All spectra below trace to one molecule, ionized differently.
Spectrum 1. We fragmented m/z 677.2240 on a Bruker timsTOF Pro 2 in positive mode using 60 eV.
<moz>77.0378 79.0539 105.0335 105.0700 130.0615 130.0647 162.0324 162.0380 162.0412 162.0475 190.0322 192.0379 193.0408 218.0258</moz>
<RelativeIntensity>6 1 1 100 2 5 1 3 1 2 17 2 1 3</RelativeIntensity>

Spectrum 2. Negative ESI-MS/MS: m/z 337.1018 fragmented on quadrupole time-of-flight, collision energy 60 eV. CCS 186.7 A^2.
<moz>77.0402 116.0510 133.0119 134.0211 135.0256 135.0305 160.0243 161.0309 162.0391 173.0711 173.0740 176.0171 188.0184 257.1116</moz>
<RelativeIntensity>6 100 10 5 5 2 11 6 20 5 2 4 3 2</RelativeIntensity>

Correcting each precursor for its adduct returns 338.1084 from 677.2240 as [2M+H]+; 338.1091 from 337.1018 as [M-H]-.
- Molecular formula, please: C19H18N2O2S
- Main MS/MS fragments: from the [2M+H]+ precursor, 190.0322 C10H8NOS+, 162.0380 C9H8NS+, 130.0647 C9H8N+, 105.0700 C8H9+, 77.0378 C6H5+
- Any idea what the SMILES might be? N(Cc1ccccc1C)C(=O)Cn1cc(-c2ccccc2)sc1=O
